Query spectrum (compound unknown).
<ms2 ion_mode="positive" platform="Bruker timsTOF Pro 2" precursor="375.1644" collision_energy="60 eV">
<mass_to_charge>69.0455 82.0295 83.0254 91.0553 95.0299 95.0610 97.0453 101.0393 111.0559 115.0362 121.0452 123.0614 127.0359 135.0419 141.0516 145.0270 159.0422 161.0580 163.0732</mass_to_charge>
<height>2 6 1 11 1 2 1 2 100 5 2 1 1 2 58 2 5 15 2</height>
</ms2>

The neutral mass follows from [M+H]+ as 375.1644 - 1.0073 = 374.1571 Da.
Elemental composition C16H21F3N4O3 (+1.5 ppm, RDBE 7), picked from 95 formulas within 10 ppm.
Product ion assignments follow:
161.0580 C8H8F3+, loss of C8H14N4O3
159.0422 C8H6F3+, loss of C8H16N4O3
141.0516 C8H7F2+, loss of C8H15FN4O3
115.0362 C3H6F3O+, loss of C13H16N4O2
Product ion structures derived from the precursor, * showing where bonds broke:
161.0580 *C1CC2CC1CC2(*)C(F)(F)F
159.0422 *C1CC2CC1CC2(*)C(F)(F)F
115.0362 *C(*)(OC)C(F)(F)F
The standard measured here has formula C16H21F3N4O3 and structure COC1(C(F)(F)F)CC2CC1CC2NC(=O)N1CC(c2nc(C)no2)C1.
